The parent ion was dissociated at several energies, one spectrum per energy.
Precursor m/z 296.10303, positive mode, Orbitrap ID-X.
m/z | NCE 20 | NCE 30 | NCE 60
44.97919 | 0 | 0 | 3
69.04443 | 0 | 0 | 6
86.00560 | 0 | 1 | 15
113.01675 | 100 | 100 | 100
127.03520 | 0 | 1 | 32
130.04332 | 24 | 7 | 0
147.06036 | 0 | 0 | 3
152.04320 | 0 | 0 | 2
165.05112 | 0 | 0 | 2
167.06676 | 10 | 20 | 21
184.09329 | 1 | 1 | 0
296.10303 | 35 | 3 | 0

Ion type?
[M+H]+
Anyone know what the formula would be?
C14H15F2N3S
Any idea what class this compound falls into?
Benzenoids > Tetralins
What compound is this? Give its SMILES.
NCc1c[nH]c(=S)n1C1CCc2c(F)cc(F)cc2C1
Any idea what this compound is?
Nepicastat
